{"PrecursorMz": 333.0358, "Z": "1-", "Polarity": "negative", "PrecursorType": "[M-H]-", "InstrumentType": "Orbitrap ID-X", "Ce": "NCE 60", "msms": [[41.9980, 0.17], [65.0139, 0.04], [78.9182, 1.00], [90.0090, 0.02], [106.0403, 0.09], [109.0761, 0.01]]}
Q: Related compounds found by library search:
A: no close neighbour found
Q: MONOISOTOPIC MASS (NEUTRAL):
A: 334.0429
Q: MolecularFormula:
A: C14H15BrN4O
Q: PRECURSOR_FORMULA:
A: C14H14BrN4O-
Q: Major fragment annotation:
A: 41.9980 CNO-
Q: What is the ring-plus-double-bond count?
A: 9
Q: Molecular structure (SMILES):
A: CCn1ncc(C=NNC(=O)c2cccc(Br)c2)c1C
